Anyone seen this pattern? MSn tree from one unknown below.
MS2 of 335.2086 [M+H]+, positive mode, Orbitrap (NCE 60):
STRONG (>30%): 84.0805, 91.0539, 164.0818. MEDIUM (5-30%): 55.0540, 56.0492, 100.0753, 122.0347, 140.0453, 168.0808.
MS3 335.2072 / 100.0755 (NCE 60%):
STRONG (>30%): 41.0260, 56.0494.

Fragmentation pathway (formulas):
C17H27N4O3+, minus C12H17N3O2 gives C5H10NO+
FORMULA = C17H26N4O3
SMILES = O=C(Nc1cc2n(n1)CCCC2)N1CCC(OC2CCOC2)CC1
